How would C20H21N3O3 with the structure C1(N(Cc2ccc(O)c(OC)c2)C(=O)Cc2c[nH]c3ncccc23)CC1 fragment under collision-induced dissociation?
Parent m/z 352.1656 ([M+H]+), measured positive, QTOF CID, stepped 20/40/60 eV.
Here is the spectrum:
# Dominant, >30%
131.061,132.069,352.166
# Intermediate, 5-30%
123.044,137.060,159.056,216.113
# Minor, <5%
94.042,104.050,122.037,178.086
CCS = 177.7
